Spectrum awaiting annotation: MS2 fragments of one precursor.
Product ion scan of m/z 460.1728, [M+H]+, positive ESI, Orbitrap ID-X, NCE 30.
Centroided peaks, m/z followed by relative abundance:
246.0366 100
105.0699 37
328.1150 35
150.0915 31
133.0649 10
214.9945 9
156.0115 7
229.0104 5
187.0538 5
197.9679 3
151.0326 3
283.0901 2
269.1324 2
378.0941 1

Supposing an [M+H]+ ion, M works out to 460.1728 - 1.0073 = 459.1655 Da.
Filtering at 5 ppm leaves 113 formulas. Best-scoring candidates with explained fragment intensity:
C21H23F2N7OS +0.5 ppm, 99%
C23H29N3O3S2 +1.1 ppm, 99%
C20H25ClF3N5O2 +1.4 ppm, 99%
C20H30FN3O4S2 -1.4 ppm, 98%
C19H25F3N5O3P +1.8 ppm, 99%
Fragment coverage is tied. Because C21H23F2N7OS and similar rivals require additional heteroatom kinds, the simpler C23H29N3O3S2 is chosen (+1.1 ppm; RDBE 11).
Sub-formulas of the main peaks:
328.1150 C14H22N3O2S2+, loss of C9H8O
246.0366 C8H12N3O2S2+, loss of C15H18O
214.9945 C7H7N2O2S2+, loss of C16H23NO
197.9679 C7H4NO2S2+, loss of C16H26N2O
187.0538 C7H11N2O2S+, loss of C16H19NOS
156.0115 C6H6NO2S+, loss of C17H24N2OS
150.0915 C9H12NO+, loss of C14H18N2O2S2
133.0649 C9H9O+, loss of C14H21N3O2S2
105.0699 C8H9+, loss of C15H21N3O3S2
Which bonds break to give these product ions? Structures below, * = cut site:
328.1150 *NC(=S)Nc1ccc(S(=O)(=O)N(C)C2CCCCC2)cc1
246.0366 *NC(=S)Nc1ccc(S(=O)(=O)N(*)C)cc1
214.9945 *NC(=S)Nc1ccc(S(*)(=O)=O)cc1
197.9679 *C(=S)Nc1ccc(S(*)(=O)=O)cc1
Annotation: CN(C1CCCCC1)S(=O)(=O)c1ccc(NC(=S)NC(=O)CCc2ccccc2)cc1, C23H29N3O3S2
